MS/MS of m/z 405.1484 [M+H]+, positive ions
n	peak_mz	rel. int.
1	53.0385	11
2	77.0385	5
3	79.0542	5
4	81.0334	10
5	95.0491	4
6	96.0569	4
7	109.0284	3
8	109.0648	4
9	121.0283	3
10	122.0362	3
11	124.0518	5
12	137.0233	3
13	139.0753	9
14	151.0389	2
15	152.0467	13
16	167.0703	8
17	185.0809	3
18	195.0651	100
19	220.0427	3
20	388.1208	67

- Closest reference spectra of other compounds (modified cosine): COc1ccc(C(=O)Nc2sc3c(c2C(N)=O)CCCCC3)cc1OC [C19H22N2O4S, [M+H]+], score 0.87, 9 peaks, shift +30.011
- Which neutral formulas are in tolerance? C28H20O3 (-0.3 ppm), C20H24N2O5S (+1.3 ppm), C16H31F2O3PS2 (-2.2 ppm); 79 CHNOPSFCl formulas within 5 ppm
- Formula: C20H24N2O5S
- Main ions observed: 388.1208 C20H22NO5S+; 195.0651 C10H11O4+; 152.0467 C8H8O3+
- Compute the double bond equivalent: 10
- Structure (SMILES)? COc1cc(C(=O)Nc2sc3c(c2C(N)=O)CCCCC3)cc(OC)c1OC
- Instrument: Orbitrap ID-X, MSn scans merged into one pseudo-MS2
- Which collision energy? stepped or merged NCE 15/20/40/60
